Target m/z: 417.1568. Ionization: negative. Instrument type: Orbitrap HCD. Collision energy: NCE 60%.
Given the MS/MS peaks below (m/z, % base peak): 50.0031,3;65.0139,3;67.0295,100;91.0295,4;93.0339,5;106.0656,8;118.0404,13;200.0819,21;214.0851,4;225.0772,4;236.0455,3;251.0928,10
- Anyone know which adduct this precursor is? [M-H]-
- Which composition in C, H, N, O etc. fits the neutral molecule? C23H22N4O4
- Formula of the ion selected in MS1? C23H21N4O4-
- Putative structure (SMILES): C1(C(=O)O)=CC(c2ccccc2OCC)n2ncc(C(=O)Nc3cccc(C)c3)c2N1
